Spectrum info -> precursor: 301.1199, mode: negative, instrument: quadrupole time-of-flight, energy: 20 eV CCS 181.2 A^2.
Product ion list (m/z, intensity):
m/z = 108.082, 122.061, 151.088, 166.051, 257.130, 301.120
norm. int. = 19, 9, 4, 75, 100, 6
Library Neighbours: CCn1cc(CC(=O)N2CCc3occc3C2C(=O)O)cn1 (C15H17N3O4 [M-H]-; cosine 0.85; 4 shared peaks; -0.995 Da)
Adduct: [M-H]-
Formula: C16H18N2O4
Precursor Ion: C16H17N2O4-
Fragments: 257.130 C15H17N2O2-, 166.051 C8H8NO3-, 151.088 C8H11N2O-, 122.061 C7H8NO-, 108.082 C7H10N-
Smiles: CC(C)c1[nH]ccc1C(=O)N1CCc2occc2C1C(=O)O
